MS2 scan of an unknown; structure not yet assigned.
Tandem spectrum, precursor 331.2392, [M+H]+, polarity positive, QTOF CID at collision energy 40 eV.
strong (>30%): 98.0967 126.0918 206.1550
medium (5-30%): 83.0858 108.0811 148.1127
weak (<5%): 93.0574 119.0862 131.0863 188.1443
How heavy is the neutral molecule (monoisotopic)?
330.2307
Ion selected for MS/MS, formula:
C20H31N2O2+
Peak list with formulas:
206.1550 C13H20NO+, 126.0918 C7H12NO+, 98.0967 C6H12N+
The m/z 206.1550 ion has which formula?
C13H20NO+
Proposed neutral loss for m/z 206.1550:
C7H11NO
Candidate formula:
C20H30N2O2
Number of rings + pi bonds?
7
Detected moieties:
amide; secondary amine; benzene ring; piperidine; morpholine
Assigned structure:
C1(C)COC(c2cc(C)ccc2C)CN1C(=O)C1CCNC(C)C1
